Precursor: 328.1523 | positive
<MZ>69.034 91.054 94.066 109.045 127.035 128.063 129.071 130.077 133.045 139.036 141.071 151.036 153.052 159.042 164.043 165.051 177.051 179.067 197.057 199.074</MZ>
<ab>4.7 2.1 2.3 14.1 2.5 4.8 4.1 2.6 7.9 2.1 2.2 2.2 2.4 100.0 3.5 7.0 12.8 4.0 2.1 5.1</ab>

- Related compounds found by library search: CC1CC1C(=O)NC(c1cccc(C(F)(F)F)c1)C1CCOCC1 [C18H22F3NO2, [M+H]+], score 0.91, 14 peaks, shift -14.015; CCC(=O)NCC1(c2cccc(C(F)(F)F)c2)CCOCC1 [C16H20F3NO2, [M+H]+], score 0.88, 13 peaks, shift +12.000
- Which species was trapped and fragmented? [M+H]+
- Formula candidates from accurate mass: C17H20F3NO2 (+1.3 ppm), C15H17N7O2 (+2.0 ppm), C13H22N5O3P (-3.1 ppm), C10H17F4N7O (+6.0 ppm); 43 CHNOPSFCl formulas within 10 ppm
- Proposed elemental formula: C17H20F3NO2
- Interpreted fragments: 177.051 C11H7F2+; 159.042 C8H6F3+; 109.045 C7H6F+
- Which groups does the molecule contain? amide; benzene ring; trifluoromethyl
- Report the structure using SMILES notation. O=C(NCC1(c2cccc(C(F)(F)F)c2)CCOCC1)C1CC1
- What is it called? N-({4-[3-(trifluoromethyl)phenyl]oxan-4-yl}methyl)cyclopropanecarboxamide
- Instrument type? Bruker timsTOF Pro 2
- CE: 60 eV
- CCS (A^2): 171.4
